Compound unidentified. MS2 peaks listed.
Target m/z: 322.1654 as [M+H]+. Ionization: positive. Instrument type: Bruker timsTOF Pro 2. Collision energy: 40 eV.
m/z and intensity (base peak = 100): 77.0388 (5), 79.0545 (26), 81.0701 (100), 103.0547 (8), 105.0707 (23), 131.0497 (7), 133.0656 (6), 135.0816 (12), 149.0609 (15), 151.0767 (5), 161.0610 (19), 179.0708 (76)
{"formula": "C17H23NO5", "smiles": "COc1cc(C(=O)O)ccc1CCNC(=O)C1CCC(O)CC1", "name": "4-{2-[(4-hydroxycyclohexyl)formamido]ethyl}-3-methoxybenzoic acid"}
